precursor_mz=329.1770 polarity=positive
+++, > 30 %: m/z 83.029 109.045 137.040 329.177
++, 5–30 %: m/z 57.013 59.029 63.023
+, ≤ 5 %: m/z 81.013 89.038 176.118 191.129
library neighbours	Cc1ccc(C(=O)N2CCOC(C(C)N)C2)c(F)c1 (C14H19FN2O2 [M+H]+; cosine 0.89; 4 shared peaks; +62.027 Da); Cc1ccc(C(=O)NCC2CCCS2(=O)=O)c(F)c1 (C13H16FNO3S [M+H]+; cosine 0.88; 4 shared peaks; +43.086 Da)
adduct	[M+H]+
formula	C18H21FN4O
precursor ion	C18H22FN4O+
fragments	176.118 C10H14N3+, 137.040 C8H6FO+, 109.045 C7H6F+, 89.038 C7H5+, 63.023 C5H3+
diagnostic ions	109.045 = fluorobenzyl
rdbe	10
groups	amide, benzene ring, piperidine, aryl fluoride
smiles	Cc1cccc(C(=O)N2CCCC(c3n[nH]c(C4CC4)n3)C2)c1F
instrument	Orbitrap ID-X, MSn scans merged into one pseudo-MS2
collision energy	merged NCE 20/40/45/60
